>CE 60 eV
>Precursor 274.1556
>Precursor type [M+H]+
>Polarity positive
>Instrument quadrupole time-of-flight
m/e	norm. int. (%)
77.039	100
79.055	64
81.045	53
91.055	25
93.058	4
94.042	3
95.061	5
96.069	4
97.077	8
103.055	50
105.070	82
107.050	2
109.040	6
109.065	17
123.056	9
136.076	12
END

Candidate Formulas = C10H22F3N3S (-1.2 ppm), C15H19N3O2 (+2.2 ppm), C13H24NO3P (-3.9 ppm), C9H21F2N3O4 (-6.2 ppm); 12 CHNOPSFCl formulas within 10 ppm
Formula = C15H19N3O2
Fragments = 105.070 C8H9+, 103.055 C8H7+, 81.045 C4H5N2+, 79.055 C6H7+, 77.039 C6H5+
Diagnostic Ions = 91.055 = benzyl/tropylium, 77.039 = phenyl
Rdbe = 8
Smiles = COc1c(C)cccc1CNC(=O)c1cc(C)nn1C
